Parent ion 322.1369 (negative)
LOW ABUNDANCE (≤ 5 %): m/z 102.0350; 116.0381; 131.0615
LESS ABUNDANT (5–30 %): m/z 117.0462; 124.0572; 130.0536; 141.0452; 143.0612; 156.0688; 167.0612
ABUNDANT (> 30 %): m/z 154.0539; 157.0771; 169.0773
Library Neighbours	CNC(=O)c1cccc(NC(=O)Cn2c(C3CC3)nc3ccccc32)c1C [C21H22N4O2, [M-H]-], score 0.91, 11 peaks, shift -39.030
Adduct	[M-H]-
Formula	C19H18FN3O
Precursor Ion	C19H17FN3O-
Smiles	Cc1c(F)cccc1NC(=O)Cn1c(C2CC2)nc2ccccc21
Instrument	Bruker timsTOF Pro 2
Collision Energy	60 eV
Ccs	180.0
